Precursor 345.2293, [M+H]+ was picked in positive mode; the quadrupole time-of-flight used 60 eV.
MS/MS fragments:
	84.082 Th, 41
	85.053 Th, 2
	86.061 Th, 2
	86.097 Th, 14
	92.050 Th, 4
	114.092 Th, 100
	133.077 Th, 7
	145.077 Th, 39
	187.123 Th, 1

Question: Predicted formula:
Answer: C19H28N4O2
Question: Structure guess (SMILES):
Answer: CCN1CCOCC1C(=O)NCCc1nc2ccccc2n1C(C)C
